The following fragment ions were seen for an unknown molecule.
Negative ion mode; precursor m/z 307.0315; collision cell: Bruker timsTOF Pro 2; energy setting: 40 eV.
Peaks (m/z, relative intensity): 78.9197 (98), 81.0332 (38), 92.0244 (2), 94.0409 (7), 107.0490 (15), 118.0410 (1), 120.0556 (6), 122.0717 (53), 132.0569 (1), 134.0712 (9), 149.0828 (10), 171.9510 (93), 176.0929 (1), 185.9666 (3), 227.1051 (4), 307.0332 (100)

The [M-H]- assignment implies a neutral mass of 307.0315 + 1.0073 = 308.0388 Da.
The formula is C11H13BrN6 (+0.9 ppm, RDBE 8).
Major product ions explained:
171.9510 C4H3BrN3-, loss of C7H9N3
149.0828 C7H9N4-, loss of C4H3BrN2
134.0712 C7H8N3-, loss of C4H4BrN3
122.0717 C6H8N3-, loss of C5H4BrN3
107.0490 C5H5N3-, loss of C6H7BrN3
81.0332 C3H3N3-, loss of C8H9BrN3
78.9197 Br-, loss of C11H12N6; bromide
Fragment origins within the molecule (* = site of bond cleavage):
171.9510 *N(*)c1ncc(Br)cn1
149.0828 *N1CCCC(c2nnc[nH]2)C1
81.0332 *C(*)c1nnc[nH]1
Identification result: 5-bromo-2-[3-(4H-1,2,4-triazol-3-yl)piperidin-1-yl]pyrimidine (C11H13BrN6) with SMILES Brc1cnc(N2CCCC(c3nnc[nH]3)C2)nc1.
